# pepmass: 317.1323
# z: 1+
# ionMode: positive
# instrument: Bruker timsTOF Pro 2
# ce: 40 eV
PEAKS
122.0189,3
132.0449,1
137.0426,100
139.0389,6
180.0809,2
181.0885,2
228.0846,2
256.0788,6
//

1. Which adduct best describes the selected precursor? [M+H]+
2. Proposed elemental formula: C17H20N2O2S
3. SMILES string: CSc1ccc(CNc2cccc(C(=O)NCCO)c2)cc1
